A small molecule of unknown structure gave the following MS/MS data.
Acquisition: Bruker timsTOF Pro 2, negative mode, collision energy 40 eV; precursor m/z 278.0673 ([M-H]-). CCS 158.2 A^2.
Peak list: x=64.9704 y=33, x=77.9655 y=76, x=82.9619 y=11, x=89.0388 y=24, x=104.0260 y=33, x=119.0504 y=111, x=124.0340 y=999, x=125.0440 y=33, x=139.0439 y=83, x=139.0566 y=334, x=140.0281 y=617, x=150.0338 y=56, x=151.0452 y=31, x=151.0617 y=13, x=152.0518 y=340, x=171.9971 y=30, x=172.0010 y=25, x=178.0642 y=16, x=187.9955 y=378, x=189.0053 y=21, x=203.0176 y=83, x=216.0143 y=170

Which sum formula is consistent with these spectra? C11H15F2NO3S. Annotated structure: COc1ccc(S(=O)(=O)NCCCF)c(C)c1F.
